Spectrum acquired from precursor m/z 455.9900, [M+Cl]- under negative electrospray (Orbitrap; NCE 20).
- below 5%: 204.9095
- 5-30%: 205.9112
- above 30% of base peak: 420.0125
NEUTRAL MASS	421.0200
FORMULA	C15H14F3N3O2S3
FRAGMENTS	420.0125 C15H13F3N3O2S3-
NEUTRAL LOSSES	ClH (hydrogen chloride) to 420.0125
SMILES	Cc1sc(-c2cc(C(F)(F)F)[nH]n2)cc1S(=O)(=O)NCCc1cccs1
NAME	2-METHYL-N-[2-(THIOPHEN-2-YL)ETHYL]-5-[5-(TRIFLUOROMETHYL)-1H-PYRAZOL-3-YL]THIOPHENE-3-SULFONAMIDE
